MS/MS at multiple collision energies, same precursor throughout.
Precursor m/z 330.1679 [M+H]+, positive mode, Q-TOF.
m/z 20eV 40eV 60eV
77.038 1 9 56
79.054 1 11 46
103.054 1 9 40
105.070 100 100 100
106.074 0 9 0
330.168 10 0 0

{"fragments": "105.070 C8H9+; 103.054 C8H7+; 79.054 C6H7+; 77.038 C6H5+", "formula": "C17H22F3NO2", "smiles": "C1CC(NC(=O)COCCc2ccccc2)CCC1C(F)(F)F"}
